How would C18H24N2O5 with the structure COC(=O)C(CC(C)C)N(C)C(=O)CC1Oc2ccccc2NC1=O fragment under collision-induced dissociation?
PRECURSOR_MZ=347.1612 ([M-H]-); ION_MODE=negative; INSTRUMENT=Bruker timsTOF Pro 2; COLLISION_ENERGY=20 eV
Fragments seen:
BIG PEAKS (above 30% of base peak): 271.147 [C16H19N2O2-], 315.137 [C17H19N2O4-]. MID-SIZE PEAKS (5-30%): 108.046 [C6H6NO-], 118.027, 118.031 [C7H4NO-], 144.044, 176.070, 180.103 [C10H14NO2-], 188.034, 214.114, 214.121 [C11H18O4-], 258.106, 269.133 [C16H17N2O2-].
Collision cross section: 195.8
